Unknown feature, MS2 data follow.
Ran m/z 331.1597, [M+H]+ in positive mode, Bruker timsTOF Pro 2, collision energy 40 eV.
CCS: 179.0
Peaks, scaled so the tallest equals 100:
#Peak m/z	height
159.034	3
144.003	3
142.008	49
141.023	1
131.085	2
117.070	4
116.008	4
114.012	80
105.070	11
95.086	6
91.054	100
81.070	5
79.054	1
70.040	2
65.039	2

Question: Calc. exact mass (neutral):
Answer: 330.1514
Question: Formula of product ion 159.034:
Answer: C4H7N4OS+
Question: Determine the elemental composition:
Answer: C17H22N4OS
Question: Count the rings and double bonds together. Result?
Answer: 9
Question: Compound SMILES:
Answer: C1CCCC(Cc2ccccc2)C1NC(=O)CSc1nnc[nH]1
